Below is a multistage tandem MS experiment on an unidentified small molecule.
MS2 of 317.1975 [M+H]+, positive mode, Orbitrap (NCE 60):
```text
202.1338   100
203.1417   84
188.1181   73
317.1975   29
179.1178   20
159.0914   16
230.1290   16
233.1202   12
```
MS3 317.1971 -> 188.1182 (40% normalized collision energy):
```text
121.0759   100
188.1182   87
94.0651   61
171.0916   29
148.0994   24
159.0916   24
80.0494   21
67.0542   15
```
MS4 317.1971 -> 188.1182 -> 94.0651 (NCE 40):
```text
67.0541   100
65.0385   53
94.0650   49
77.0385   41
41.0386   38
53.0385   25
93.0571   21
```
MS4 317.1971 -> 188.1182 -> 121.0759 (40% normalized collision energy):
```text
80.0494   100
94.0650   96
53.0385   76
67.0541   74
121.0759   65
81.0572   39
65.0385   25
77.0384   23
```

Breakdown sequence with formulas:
C17H25N4O2+ -(C6H11NO2)-> C11H14N3+ -(C5H6N2)-> C6H8N+
C17H25N4O2+ -(C6H11NO2)-> C11H14N3+ -(C4H5N)-> C7H9N2+
Molecular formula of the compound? C17H24N4O2
Compound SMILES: CN(CC(=O)N1CCOCC1)c1nc(C2CC2)nc2c1CCC2
